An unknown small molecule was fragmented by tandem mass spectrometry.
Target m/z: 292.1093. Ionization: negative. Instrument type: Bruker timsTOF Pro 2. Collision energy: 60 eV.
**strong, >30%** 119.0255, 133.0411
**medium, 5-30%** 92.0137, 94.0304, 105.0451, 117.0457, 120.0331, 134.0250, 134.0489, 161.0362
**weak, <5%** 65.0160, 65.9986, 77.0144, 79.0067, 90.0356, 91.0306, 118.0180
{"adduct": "[M-H]-", "neutral_mass": "293.1164", "precursor_ion": "C17H14N3O2-", "fragments": "161.0362 C8H5N2O2-, 133.0411 C7H5N2O-, 119.0255 C6H3N2O-", "formula": "C17H15N3O2", "smiles": "CC(Nc1ccc2c(c1)OCC(=O)N2)c1cccc(C#N)c1"}
